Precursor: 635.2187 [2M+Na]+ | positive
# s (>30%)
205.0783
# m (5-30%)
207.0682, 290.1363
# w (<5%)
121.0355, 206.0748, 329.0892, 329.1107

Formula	C14H18N4O2S
Name	3-(5-methyl-1,2-oxazol-3-yl)-1-[(2-methyl-4,5,6,7-tetrahydro-1,3-benzothiazol-4-yl)methyl]urea
Smiles	c1(C)cc(NC(=O)NCC2CCCc3sc(C)nc32)no1
Instrument	Bruker timsTOF Pro 2
Collision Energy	60 eV
Ccs	260.3
